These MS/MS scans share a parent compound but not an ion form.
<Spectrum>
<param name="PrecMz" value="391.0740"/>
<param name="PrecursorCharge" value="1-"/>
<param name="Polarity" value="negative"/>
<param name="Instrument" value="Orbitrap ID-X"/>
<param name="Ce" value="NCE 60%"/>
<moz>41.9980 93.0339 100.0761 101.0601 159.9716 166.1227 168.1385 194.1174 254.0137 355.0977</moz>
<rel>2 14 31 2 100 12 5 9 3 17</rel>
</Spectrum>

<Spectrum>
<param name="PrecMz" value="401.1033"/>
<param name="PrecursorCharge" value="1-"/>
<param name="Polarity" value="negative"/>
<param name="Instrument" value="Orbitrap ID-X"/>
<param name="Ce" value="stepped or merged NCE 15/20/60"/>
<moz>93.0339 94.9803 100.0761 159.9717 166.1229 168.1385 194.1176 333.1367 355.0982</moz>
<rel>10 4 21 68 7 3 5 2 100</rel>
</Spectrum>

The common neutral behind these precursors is 356.1046 from 391.0740 as [M+Cl]-; 356.1051 from 401.1033 as [M+HCOO]-.
1. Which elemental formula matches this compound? C17H22Cl2N2O2
2. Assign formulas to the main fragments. from the [M+HCOO]- precursor, 355.0982 C17H21Cl2N2O2-, 166.1229 C10H16NO-, 159.9717 C6H4Cl2N-, 100.0761 C5H10NO-, 93.0339 C6H5O-
3. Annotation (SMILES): CC(C)(C)C(=O)N1CCC(C(=O)Nc2ccc(Cl)c(Cl)c2)CC1
